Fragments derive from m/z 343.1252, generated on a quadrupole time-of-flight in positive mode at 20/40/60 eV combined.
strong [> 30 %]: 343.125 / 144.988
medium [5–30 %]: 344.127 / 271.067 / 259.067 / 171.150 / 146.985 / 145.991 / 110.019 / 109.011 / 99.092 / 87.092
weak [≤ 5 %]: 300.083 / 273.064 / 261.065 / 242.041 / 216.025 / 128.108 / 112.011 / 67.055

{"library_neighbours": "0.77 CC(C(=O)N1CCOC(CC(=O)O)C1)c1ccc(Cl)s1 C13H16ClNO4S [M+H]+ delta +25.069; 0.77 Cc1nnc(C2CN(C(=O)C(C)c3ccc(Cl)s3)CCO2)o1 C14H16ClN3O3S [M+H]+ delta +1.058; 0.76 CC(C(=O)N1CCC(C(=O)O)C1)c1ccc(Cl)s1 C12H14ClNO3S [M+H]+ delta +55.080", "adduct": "[M+H]+", "candidate_formulas": "C13H26O6S2 (+2.5 ppm), C16H23ClN2O2S (+3.1 ppm), C11H23N2O8P (-3.7 ppm); 75 CHNOPSFCl formulas within 10 ppm", "formula": "C16H23ClN2O2S", "precursor_ion": "C16H24ClN2O2S+", "fragments": "271.067 C12H16ClN2OS+, 259.067 C11H16ClN2OS+, 171.150 C9H19N2O+, 144.988 C6H6ClS+, 110.019 C6H6S+, 109.011 C6H5S+, 99.092 C5H11N2+, 87.092 C4H11N2+", "smiles": "CC(C(=O)N1CCN(C2CCOCC2)CC1)c1ccc(Cl)s1"}
